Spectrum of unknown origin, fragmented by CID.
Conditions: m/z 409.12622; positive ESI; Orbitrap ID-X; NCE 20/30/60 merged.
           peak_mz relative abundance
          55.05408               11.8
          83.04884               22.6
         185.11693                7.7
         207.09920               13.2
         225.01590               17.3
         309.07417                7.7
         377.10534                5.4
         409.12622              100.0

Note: [M+Na]+ assumed; M = 409.12622 - 22.9892 = 386.1370 Da.
Candidates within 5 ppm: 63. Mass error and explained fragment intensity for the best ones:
C16H19N8O2P +0.4 ppm, 94%
C14H22N6O5S -0.6 ppm, 94%
C21H22O7 +1.2 ppm, 94%
C15H15FN10O2 +1.7 ppm, 94%
Parsimony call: C21H22O7 (+1.2 ppm, RDBE 11) beats C16H19N8O2P, which covers the fragments equally but needs more heteroatom kinds.
Subformula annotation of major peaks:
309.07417 C16H14NaO5+, loss of C5H8O2
225.01590 C11H6NaO4+, loss of C10H16O3
207.09920 C10H16NaO3+, loss of C11H6O4
185.11693 C10H17O3+, loss of C11H5NaO4
83.04884 C5H7O+, loss of C16H15NaO6
55.05408 C4H7+, loss of C17H15NaO7
State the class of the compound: Phenylpropanoids and polyketides > Coumarins and derivatives > Furanocoumarins
Verdict: [3-hydroxy-2-methyl-4-(7-oxofuro[3,2-g]chromen-9-yl)oxybutan-2-yl] (Z)-2-methylbut-2-enoate, formula C21H22O7, SMILES CC=C(C)C(=O)OC(C)(C)C(O)COc1c2occc2cc2ccc(=O)oc12.
